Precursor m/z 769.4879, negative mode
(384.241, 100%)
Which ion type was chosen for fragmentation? [2M-H]-. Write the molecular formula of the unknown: C21H31N5O2. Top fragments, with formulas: 384.241 C21H30N5O2-. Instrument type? Bruker timsTOF Pro 2. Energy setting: 40 eV. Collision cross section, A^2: 275.2.
